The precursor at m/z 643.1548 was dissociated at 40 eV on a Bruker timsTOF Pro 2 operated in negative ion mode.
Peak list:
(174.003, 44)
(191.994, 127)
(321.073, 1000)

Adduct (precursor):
[2M-H]-
Empirical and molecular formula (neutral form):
C12H16F2N2O4S
State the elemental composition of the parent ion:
C24H31F4N4O8S2-
Which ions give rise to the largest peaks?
174.003 C6H5FNO2S-
Unsaturation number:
5
Inferred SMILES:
C(CN)CCC(NS(=O)(=O)c1cccc(F)c1F)C(=O)O
Compound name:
(2S)-6-amino-2-(2,3-difluorobenzenesulfonamido)hexanoic acid
